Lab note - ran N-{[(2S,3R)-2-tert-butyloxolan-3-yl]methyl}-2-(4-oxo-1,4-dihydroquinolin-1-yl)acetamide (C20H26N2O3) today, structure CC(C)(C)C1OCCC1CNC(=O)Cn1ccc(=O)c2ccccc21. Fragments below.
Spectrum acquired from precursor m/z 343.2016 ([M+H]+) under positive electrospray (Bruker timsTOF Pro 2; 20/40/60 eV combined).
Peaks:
**SMALL** 243.1125 [C14H15N2O2+], 186.0552 [C11H8NO2+], 132.0455
**MEDIUM** 215.0816 [C12H11N2O2+], 203.0818 [C11H11N2O2+], 146.0604 [C9H8NO+], 130.0655 [C9H8N+]
**LARGE** 343.2022 [C20H27N2O3+], 158.0604 [C10H8NO+]
CCS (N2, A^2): 184.4
